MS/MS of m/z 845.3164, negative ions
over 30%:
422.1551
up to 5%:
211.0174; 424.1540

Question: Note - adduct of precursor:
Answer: [2M-H]-
Question: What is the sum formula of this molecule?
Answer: C23H25N3O3S
Question: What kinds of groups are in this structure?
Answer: sulfonamide; urea; benzene ring
Question: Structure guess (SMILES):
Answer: NS(=O)(=O)c1cccc(CNC(=O)NCCC(c2ccccc2)c2ccccc2)c1
Question: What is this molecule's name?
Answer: 1-(3,3-diphenylpropyl)-3-[(3-sulfamoylphenyl)methyl]urea
Question: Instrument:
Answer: Bruker timsTOF Pro 2
Question: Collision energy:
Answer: 40 eV
Question: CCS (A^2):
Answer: 281.4
